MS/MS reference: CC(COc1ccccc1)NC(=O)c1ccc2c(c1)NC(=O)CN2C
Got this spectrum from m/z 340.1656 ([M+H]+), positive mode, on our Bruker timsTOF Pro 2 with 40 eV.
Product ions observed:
<moz>133.076 161.071 189.066 246.124</moz>
<abundance>10.3 34.1 100.0 3.7</abundance>
<assignment>"C8H9N2+" "C9H9N2O+" "C10H9N2O2+" "C13H16N3O2+"</assignment>
Collision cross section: 188.4
